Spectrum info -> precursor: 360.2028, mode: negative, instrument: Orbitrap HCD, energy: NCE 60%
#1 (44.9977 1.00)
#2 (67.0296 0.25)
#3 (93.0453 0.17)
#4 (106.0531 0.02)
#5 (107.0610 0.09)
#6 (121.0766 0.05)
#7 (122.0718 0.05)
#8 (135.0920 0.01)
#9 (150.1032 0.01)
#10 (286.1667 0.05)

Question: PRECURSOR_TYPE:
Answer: [M+HCOO]-
Question: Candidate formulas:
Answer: C12H25F4N5 (0.0 ppm), C17H33NS2 (-2.7 ppm), C17H25N5O (-4.2 ppm); 6 CHNOPSFCl formulas within 5 ppm
Question: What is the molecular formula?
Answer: C17H25N5O
Question: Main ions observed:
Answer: 286.1667 C15H20N5O-; 122.0718 C6H8N3-; 107.0610 C6H7N2-; 93.0453 C5H5N2-; 67.0296 C3H3N2-
Question: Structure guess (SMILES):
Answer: C1(Cn2cccn2)CC(O)C(NCc2cc(C3CCC3)[nH]n2)C1
